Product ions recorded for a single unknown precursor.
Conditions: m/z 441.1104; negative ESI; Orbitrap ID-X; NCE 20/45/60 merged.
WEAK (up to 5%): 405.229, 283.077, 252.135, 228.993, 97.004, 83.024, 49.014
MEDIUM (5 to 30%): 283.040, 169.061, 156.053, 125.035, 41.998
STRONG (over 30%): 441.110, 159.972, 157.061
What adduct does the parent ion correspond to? [M-H]-. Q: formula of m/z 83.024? C3H3N2O-. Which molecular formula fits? C19H24Cl2N4O4. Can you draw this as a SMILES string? COCCN1C(=O)CN(C2CCN(CC(=O)Nc3ccc(Cl)c(Cl)c3)CC2)C1=O.
